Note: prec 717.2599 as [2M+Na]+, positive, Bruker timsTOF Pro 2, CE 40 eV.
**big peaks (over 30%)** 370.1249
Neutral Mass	347.1344
Formula	C16H20F3NO4
